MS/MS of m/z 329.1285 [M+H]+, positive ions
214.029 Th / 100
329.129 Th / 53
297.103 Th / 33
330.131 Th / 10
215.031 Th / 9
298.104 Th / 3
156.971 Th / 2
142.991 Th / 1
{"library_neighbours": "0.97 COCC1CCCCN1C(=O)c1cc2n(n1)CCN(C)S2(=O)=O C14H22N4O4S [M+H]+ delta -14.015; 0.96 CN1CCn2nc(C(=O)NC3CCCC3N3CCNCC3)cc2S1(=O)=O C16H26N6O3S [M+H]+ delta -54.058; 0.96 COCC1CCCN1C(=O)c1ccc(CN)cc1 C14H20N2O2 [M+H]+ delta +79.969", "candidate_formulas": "C13H20N4O4S (+2.1 ppm), C16H17ClN6 (+2.7 ppm), C16H22FO4P (-8.4 ppm), C17H22ClFO3 (-8.9 ppm), C9H22ClN6O3P (+10.0 ppm); 59 CHNOPSFCl formulas within 10 ppm", "formula": "C13H20N4O4S", "smiles": "COC1CCCN(C(=O)c2cc3n(n2)CCN(C)S3(=O)=O)C1", "name": "7-(3-methoxypiperidine-1-carbonyl)-2-methyl-2H,3H,4H-1lambda6-pyrazolo[1,5-e][1,2,5]thiadiazine-1,1-dione", "instrument": "Bruker timsTOF Pro 2", "collision_energy": "stepped 20/40/60 eV", "ccs": "174.1"}
